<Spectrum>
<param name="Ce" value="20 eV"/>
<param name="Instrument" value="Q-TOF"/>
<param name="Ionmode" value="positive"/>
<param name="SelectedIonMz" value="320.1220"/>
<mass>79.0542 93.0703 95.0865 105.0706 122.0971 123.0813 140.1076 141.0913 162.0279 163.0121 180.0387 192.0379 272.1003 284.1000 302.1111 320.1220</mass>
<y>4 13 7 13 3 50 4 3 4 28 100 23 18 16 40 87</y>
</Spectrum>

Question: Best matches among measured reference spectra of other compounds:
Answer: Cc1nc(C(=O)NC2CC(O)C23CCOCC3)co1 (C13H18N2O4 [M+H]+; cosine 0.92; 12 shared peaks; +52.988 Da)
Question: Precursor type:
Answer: [M+H]+
Question: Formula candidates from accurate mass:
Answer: C13H16F3N3O3 (+1.1 ppm), C9H18N7O4P (-3.3 ppm), C13H19F2N3O2S (-5.9 ppm), C19H14FN3O (+8.3 ppm); 48 CHNOPSFCl formulas within 10 ppm
Question: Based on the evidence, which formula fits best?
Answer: C13H16F3N3O3
Question: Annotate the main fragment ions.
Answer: 302.1111 C13H15F3N3O2+; 272.1003 C12H13F3N3O+; 192.0379 C6H5F3N3O+; 180.0387 C5H5F3N3O+; 163.0121 C5H2F3N2O+
Question: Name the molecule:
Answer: N-[(1R,3R)-3-hydroxy-7-oxaspiro[3.5]nonan-1-yl]-5-(trifluoromethyl)-1H-imidazole-4-carboxamide
Question: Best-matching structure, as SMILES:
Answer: O=C(NC1CC(O)C12CCOCC2)c1nc[nH]c1C(F)(F)F
